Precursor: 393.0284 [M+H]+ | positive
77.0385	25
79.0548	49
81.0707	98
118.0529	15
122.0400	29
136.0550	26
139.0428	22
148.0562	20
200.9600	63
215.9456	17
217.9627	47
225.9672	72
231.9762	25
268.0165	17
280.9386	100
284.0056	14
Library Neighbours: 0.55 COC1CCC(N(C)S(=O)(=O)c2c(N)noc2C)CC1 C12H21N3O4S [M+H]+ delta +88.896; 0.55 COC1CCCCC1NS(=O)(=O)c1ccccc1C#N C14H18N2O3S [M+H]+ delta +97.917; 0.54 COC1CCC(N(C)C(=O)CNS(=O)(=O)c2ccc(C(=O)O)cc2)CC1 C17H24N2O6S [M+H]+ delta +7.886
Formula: C14H18BrFN2O3S
Precursor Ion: C14H19BrFN2O3S+
Diagnostic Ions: 77.0385 = phenyl
Smiles: NS(=O)(=O)c1cc(F)c(N2CCOC3(CCCC3)C2)c(Br)c1
Instrument: Bruker timsTOF Pro 2
Collision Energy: 60 eV
Ccs: 180.3
